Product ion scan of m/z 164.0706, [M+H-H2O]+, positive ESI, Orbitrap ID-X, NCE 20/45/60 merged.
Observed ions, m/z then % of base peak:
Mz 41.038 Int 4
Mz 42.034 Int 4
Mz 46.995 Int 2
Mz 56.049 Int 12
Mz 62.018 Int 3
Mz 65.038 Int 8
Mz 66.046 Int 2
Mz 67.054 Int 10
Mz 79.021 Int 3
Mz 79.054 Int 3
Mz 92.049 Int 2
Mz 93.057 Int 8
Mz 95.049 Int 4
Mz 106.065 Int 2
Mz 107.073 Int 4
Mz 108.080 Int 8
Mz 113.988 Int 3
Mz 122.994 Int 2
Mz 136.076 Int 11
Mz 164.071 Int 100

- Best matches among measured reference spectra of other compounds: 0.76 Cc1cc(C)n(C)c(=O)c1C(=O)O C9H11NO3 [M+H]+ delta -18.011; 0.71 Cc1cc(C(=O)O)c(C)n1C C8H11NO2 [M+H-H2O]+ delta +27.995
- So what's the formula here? C9H11NO3
- Which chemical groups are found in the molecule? carboxylic acid
- Structure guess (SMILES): CC1CCc2onc(C(=O)O)c2C1
